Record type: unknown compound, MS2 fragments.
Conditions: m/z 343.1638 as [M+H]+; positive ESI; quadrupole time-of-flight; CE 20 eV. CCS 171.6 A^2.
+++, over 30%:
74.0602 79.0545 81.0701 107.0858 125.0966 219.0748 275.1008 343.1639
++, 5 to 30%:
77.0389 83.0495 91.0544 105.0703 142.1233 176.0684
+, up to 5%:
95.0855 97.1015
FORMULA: C17H21F3N2O2
SMILES: O=C(NCCc1cc(F)c(F)c(F)c1)NC1CCOC(C2CC2)C1
NAME: 1-(2-cyclopropyloxan-4-yl)-3-[2-(3,4,5-trifluorophenyl)ethyl]urea
